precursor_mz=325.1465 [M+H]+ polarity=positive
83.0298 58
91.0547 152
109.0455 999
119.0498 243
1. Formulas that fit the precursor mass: C18H17FN4O (+1.8 ppm), C10H21F5N4S (-4.6 ppm), C14H26Cl2N2O2 (+6.4 ppm), C14H23ClF2N2O2 (-7.4 ppm), C15H27ClFO2P (-8.9 ppm); 45 CHNOPSFCl formulas within 10 ppm
2. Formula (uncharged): C18H17FN4O
3. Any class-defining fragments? 109.0455 = fluorobenzyl, 91.0547 = benzyl/tropylium
4. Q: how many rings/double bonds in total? 12
5. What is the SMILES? Cc1cccc(C(=O)Nc2nnn(Cc3ccccc3F)c2C)c1
6. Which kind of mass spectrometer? Bruker timsTOF Pro 2
7. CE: 40 eV
8. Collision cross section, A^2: 179.8
